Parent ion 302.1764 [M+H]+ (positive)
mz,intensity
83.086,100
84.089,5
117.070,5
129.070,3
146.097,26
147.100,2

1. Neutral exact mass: 301.1678
2. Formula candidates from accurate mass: C13H26F3NOS (+1.3 ppm), C8H24FN7O2S (-1.7 ppm), C11H23N7OS (+2.1 ppm), C18H23NO3 (+4.4 ppm); 18 CHNOPSFCl formulas within 10 ppm
3. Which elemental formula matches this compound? C18H23NO3
4. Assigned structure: CC1(C(=O)N2CCC(C(=O)O)(c3ccccc3)C2)CCCC1
5. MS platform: Bruker timsTOF Pro 2
6. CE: 40 eV
7. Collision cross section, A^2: 171.7
